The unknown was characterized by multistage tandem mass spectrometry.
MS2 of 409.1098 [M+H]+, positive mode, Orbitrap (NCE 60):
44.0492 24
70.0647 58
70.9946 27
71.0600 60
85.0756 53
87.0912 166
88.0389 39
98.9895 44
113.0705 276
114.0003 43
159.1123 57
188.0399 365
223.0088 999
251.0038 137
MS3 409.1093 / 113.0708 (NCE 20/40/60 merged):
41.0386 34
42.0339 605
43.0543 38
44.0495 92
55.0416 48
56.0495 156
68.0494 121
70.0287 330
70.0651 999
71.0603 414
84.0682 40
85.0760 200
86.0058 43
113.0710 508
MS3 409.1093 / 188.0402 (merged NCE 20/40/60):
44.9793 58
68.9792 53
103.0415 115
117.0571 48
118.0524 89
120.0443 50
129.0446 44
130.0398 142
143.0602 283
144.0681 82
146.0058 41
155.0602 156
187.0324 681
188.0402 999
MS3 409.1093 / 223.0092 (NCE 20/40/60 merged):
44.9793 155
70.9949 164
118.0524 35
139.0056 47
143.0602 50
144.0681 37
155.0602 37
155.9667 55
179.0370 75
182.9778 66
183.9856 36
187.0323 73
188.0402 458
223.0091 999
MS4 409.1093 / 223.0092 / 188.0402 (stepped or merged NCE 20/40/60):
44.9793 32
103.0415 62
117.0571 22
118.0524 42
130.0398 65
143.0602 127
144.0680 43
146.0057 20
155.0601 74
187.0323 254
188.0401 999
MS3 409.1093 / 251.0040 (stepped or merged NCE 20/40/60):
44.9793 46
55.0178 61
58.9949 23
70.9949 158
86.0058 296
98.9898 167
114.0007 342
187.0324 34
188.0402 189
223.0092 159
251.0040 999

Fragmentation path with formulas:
C18H22ClN4O3S+, minus C13H13ClN2O2S gives C5H9N2O+
C18H22ClN4O3S+, minus C8H14ClN2O3 gives C10H8N2S+
C18H22ClN4O3S+, minus C8H14N2O3 gives C10H8ClN2S+, minus Cl gives C10H8N2S+
C18H22ClN4O3S+, minus C7H14N2O2 gives C11H8ClN2OS+
Molecular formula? C18H21ClN4O3S
Which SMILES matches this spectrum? CCOC(=O)N1CCN(C(=O)Cc2csc(Nc3cccc(Cl)c3)n2)CC1
